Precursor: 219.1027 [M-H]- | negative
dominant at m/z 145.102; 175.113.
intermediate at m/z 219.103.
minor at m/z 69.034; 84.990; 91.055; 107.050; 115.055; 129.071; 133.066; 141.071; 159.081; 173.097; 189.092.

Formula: C13H16O3
Fragments: 175.113 C12H15O-, 145.102 C11H13-, 133.066 C9H9O-
Smiles: Cc1ccccc1C1(C(=O)O)CCOCC1
Name: 4-o-Tolyl-tetrahydro-pyran-4-carboxylic acid
Instrument: Orbitrap ID-X
Collision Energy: 20% (normalized)
